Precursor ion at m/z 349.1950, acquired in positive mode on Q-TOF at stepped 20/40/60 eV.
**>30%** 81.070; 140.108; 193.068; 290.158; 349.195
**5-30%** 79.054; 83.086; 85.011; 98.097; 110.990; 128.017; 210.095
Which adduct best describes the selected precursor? [M+H]+
Best-fit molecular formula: C19H28N2O2S
SMILES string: s1cc(C(=O)NC2CCC(NC(C)=O)CC2)cc1C1CCCCC1
Assigned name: 5-cyclohexyl-N-(4-acetamidocyclohexyl)thiophene-3-carboxamide
